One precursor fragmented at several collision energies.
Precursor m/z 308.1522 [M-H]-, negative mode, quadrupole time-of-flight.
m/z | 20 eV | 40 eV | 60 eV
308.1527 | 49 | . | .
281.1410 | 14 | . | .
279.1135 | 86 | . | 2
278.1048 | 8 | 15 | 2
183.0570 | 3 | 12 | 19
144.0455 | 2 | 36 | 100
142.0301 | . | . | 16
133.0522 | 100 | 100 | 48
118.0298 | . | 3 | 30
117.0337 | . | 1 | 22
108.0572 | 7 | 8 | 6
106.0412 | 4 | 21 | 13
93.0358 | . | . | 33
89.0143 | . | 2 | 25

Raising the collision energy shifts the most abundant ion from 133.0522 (C6H5N4-) to 144.0455 (C9H6NO-).
Fragments: 281.1410 C16H17N4O-, 279.1135 C15H13N5O-, 278.1048 C15H12N5O-, 144.0455 C9H6NO-, 133.0522 C6H5N4-, 117.0337 C8H5O-, 93.0358 C6H5O-
Formula: C17H19N5O
Smiles: CCOc1ccc(C2CC2Nc2ccc3nnc(C)n3n2)cc1
Name: N-[(1R,2S)-2-(4-ethoxyphenyl)cyclopropyl]-3-methyl-[1,2,4]triazolo[4,3-b]pyridazin-6-amine
